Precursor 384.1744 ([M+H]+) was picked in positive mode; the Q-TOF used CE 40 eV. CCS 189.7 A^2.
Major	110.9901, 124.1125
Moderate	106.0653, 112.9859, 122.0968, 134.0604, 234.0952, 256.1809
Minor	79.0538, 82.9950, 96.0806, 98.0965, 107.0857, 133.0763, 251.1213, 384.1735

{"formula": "C21H25N3O2S", "smiles": "O=C(CCc1cccnc1)NC1(C2CCCN(C(=O)c3ccsc3)C2)CC1"}
